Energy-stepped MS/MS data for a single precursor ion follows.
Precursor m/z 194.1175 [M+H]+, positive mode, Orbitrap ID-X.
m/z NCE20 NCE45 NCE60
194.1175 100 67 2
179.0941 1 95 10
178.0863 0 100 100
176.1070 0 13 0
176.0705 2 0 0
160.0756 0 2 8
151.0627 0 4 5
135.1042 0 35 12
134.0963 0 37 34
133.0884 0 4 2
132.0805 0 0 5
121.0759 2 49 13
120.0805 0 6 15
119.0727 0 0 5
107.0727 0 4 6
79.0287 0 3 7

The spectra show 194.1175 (C11H16NO2+) as the strongest signal at low energy, with 178.0863 (C10H12NO2+) taking its place at high energy.
- Which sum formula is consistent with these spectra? C11H15NO2
- Predicted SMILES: CCc1nc(C(C)C)ccc1C(=O)O
